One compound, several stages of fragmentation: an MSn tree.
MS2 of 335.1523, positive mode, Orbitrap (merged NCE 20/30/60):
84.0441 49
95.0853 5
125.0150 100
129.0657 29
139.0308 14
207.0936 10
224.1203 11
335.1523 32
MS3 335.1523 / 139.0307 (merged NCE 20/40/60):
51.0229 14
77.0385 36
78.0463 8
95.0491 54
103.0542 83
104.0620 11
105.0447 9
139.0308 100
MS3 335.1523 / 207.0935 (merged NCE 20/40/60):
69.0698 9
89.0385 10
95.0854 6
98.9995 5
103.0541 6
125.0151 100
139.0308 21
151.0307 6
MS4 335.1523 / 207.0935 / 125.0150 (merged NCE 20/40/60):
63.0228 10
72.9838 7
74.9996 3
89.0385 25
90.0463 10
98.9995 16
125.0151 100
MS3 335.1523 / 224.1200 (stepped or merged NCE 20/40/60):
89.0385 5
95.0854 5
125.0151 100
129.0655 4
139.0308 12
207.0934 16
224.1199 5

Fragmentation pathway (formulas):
C18H24ClN2O2+, minus C10H16N2O2 gives C8H8Cl+
C18H24ClN2O2+, minus C5H8N2O2 gives C13H16Cl+, minus C6H10 gives C7H6Cl+
C18H24ClN2O2+, minus C5H5NO2 gives C13H19ClN+
Adduct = [M+H]+
Formula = C18H23ClN2O2
Smiles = O=C1CCC(C(=O)NCC2(c3ccc(Cl)cc3)CCCCC2)N1
Name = N-{[1-(4-chlorophenyl)cyclohexyl]methyl}-5-oxopyrrolidine-2-carboxamide
